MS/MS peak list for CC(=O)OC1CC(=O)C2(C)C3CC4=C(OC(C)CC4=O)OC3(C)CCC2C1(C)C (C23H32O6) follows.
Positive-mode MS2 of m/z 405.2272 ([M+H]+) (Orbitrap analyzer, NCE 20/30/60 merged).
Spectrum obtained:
Big peaks [> 30 %]: 345.2058 [C21H29O4+] / 205.1589 [C14H21O+] / 187.1483 [C14H19+]
Mid-size peaks [5–30 %]: 405.2266 [C23H33O6+] / 217.1589 [C15H21O+] / 141.0546 [C7H9O3+] / 69.0332 [C4H5O+] / 145.1011 [C11H13+] / 119.0853 [C9H11+] / 99.0074 [C4H3O3+] / 327.1956 [C21H27O3+] / 123.0439 [C7H7O2+] / 105.0696 [C8H9+] / 199.1481 [C15H19+] / 107.0853 [C8H11+] / 121.1010 [C9H13+] / 133.1010 [C10H13+] / 173.1326 [C13H17+] / 163.1481 [C12H19+] / 161.1324 [C12H17+]
